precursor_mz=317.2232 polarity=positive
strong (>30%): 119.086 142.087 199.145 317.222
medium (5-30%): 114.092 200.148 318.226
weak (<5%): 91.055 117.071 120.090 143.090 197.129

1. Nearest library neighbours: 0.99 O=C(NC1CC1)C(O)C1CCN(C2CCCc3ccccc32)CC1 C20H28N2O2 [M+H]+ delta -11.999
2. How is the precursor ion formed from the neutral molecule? [M+H]+
3. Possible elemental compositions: C12H28N8S (+0.5 ppm), C19H28N2O2 (+2.7 ppm), C18H33ClO2 (-3.1 ppm), C9H26F2N8O2 (+3.9 ppm), C16H32N2O2S (-8.0 ppm); 12 CHNOPSFCl formulas within 10 ppm
4. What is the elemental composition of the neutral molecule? C19H28N2O2
5. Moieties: amide, alcohol, tertiary amine, benzene ring, piperidine
6. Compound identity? N-cyclopropyl-2-hydroxy-2-{1-[1-(2-methylphenyl)ethyl]piperidin-4-yl}acetamide
7. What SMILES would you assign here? Cc1ccccc1C(C)N1CCC(C(O)C(=O)NC2CC2)CC1
8. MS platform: Bruker timsTOF Pro 2
9. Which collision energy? 20 eV
10. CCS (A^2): 175.9
